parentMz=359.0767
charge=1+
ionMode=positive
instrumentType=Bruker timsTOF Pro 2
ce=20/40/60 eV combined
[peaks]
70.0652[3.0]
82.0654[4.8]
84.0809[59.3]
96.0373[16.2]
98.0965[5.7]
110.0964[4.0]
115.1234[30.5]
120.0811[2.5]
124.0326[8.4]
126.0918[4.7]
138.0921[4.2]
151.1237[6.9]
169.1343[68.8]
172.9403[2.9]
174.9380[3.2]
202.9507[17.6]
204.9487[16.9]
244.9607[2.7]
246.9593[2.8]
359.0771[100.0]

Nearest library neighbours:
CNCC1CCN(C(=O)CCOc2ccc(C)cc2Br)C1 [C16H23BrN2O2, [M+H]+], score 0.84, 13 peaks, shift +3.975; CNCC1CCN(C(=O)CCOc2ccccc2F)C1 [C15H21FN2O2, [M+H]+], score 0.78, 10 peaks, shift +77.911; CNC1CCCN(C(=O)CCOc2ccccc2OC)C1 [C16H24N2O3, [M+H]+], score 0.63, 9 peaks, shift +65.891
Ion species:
[M+H]+
State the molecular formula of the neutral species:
C15H20BrFN2O2
Major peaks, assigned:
202.9507 C7H5BrFO+, 169.1343 C9H17N2O+, 115.1234 C6H15N2+, 96.0373 C6H5F+, 84.0809 C5H10N+
Diagnostic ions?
70.0652 = pyrrolinium (proline/pyrrolidine immonium)
Translate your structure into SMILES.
CNCC1CCN(C(=O)CCOc2ccc(Br)cc2F)C1
